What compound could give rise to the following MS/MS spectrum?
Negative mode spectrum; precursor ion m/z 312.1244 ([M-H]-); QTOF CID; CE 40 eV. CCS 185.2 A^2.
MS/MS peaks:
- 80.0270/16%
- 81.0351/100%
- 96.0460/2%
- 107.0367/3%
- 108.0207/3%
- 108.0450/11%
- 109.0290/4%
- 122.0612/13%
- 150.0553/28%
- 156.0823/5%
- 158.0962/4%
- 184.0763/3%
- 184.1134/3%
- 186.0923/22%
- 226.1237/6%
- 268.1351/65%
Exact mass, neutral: 313.1314. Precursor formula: C18H18NO4-. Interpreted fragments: 268.1351 C17H18NO2-; 186.0923 C12H12NO-; 150.0553 C8H8NO2-; 81.0351 C5H5O-; 80.0270 C5H4O-. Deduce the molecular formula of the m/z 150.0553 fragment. C8H8NO2-. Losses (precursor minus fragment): CO2 (carbon dioxide) to 268.1351. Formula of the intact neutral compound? C18H19NO4. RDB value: 10. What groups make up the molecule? carboxylic acid, amide, benzene ring, piperidine, furan. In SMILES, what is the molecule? OC(=O)c1ccccc1C1CCN(C(=O)c2ccc(C)o2)CC1. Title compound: 2-[1-(5-methylfuran-2-carbonyl)piperidin-4-yl]benzoic acid.
